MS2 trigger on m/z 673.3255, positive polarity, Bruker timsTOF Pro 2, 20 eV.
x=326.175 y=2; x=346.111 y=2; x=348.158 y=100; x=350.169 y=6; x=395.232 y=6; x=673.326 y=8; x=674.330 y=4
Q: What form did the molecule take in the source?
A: [2M+Na]+
Q: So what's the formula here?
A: C20H23NO3
